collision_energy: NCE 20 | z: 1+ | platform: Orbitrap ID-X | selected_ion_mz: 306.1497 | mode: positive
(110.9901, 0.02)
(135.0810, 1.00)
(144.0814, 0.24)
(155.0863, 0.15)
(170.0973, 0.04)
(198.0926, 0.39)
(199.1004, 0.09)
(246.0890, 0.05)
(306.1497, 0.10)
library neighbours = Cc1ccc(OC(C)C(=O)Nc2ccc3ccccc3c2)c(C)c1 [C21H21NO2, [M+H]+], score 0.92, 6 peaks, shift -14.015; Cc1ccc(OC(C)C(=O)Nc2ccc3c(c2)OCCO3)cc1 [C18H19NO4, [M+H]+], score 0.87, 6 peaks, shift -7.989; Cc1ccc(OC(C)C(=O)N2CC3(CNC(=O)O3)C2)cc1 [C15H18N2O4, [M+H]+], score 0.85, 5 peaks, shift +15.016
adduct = [M+H]+
candidate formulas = C15H22F3NS (-0.3 ppm), C13H19N7S (+0.5 ppm), C12H21ClFN5O (+1.8 ppm), C20H19NO2 (+2.8 ppm), C10H17F2N7O2 (+4.1 ppm); 16 CHNOPSFCl formulas within 5 ppm
formula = C20H19NO2
fragments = 198.0926 C13H12NO+, 144.0814 C10H10N+, 135.0810 C9H11O+
smiles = Cc1ccc(OC(C)C(=O)Nc2cccc3ccccc23)cc1
